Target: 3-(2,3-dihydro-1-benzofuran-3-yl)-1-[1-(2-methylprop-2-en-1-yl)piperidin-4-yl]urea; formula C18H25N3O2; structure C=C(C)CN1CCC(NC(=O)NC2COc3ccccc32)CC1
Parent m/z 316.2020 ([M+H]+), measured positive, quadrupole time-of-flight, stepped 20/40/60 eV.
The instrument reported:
mz = [316.2027,198.1605,181.1341,155.1550,138.1284,136.1124,125.0711,119.0498,110.0969,91.0546,84.0808,82.0653]
intensity = [100,13,13,47,81,4,3,39,4,65,10,9]
ion = ["C18H26N3O2+","C10H20N3O+","C10H17N2O+","C9H19N2+","C9H16N+","C9H14N+","C6H9N2O+","C8H7O+","C7H12N+","C7H7+","C5H10N+","C5H8N+"]
CCS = 175.5
